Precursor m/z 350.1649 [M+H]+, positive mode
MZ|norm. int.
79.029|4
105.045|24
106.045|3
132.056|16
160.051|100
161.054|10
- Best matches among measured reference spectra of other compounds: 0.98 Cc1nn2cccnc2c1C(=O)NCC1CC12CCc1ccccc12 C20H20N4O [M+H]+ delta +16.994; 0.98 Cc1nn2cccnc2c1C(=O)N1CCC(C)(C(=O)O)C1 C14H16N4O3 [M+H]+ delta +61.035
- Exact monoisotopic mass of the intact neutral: 349.1572
- Formulas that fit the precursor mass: C16H23N5O2S (+1.1 ppm), C18H24ClN3O2 (+5.5 ppm), C10H23ClF3N7O (-8.2 ppm); 53 CHNOPSFCl formulas within 10 ppm
- Assigned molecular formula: C16H23N5O2S
- Precursor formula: C16H24N5O2S+
- Structure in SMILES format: Cc1nn2cccnc2c1C(=O)NCC(C)(C)N1CCS(=O)CC1
- Instrument: Bruker timsTOF Pro 2
- Which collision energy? 60 eV
- CCS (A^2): 182.4
